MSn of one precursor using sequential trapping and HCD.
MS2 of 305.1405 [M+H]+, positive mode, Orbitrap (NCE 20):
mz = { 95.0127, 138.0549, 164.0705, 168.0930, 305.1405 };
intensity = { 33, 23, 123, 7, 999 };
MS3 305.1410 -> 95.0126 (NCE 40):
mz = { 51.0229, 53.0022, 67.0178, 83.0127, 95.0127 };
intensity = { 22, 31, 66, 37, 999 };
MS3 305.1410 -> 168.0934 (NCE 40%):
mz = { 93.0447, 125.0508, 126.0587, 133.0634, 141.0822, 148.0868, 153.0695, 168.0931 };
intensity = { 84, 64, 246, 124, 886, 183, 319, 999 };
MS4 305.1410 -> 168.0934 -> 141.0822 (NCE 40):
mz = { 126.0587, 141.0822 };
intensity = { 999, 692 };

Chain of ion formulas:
C15H18FN4O2+ -(C10H15FN4)-> C5H3O2+
C15H18FN4O2+ -(C7H7NO2)-> C8H11FN3+ -(CHN)-> C7H10FN2+
Question: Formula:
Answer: C15H17FN4O2
Question: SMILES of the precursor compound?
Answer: n1cnc(N2CCN(C(=O)c3ccco3)CC2)c(F)c1CC
